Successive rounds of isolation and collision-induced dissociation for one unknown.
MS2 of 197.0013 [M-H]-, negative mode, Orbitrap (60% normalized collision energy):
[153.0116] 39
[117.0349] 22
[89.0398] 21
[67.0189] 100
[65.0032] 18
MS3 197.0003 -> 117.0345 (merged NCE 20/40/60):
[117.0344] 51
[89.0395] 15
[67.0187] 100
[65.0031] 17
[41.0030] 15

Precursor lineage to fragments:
C9H6ClO3- -(CHClO2)-> C8H5O-
FORMULA	C9H7ClO3
SMILES	O=C(O)C1Cc2cc(Cl)ccc2O1
